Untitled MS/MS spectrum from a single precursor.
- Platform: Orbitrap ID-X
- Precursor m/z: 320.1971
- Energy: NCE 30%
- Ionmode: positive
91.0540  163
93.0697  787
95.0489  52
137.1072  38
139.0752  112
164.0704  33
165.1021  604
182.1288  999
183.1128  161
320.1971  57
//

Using [M+H]+, the arithmetic 320.1971 - 1.0073 gives 319.1898 Da for M.
Mass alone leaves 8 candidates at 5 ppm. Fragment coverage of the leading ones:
C17H25N3O3 +0.7 ppm, 100%
C10H25N9OS -1.4 ppm, 90%
C14H26FN3O4 -2.9 ppm, 73%
C12H26ClN7O +3.4 ppm, 64%
C11H26N7O2P +4.0 ppm, 99%
Formula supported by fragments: C17H25N3O3, +0.7 ppm, RDBE 7.
So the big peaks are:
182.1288 C9H16N3O+, loss of C8H10O2
165.1021 C9H13N2O+, loss of C8H13NO2
139.0752 C8H11O2+, loss of C9H15N3O
137.1072 C8H13N2+, loss of C9H13NO3
95.0489 C6H7O+, loss of C11H19N3O2
93.0697 C7H9+, loss of C10H17N3O3
91.0540 C7H7+, loss of C10H19N3O3
Parts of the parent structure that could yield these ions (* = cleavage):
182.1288 *NCc1c(CC)c(CC)n[nH]c1=O
165.1021 *Cc1c(CC)c(CC)n[nH]c1=O
139.0752 *C(=O)C1CC12CCOCC2
So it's C(C)c1n[nH]c(=O)c(CNC(=O)C2CC23CCOCC3)c1CC, which fits C17H25N3O3.
